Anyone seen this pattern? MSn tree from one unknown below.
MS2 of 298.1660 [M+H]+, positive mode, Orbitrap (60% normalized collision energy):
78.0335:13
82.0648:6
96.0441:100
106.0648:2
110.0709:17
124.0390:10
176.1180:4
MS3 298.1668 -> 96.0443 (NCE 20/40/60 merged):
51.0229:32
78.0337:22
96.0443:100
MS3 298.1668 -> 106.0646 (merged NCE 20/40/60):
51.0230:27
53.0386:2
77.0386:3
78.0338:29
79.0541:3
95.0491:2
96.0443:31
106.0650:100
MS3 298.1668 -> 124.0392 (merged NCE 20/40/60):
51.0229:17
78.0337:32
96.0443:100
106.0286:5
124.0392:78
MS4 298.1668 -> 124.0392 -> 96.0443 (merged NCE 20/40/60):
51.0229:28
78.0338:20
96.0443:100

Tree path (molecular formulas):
C16H20N5O+ -(C11H14N4)-> C5H6NO+
Formula	C16H19N5O
Smiles	c1cccc(C(=O)N2CCC(c3nnc4n3CCC4)CC2)n1
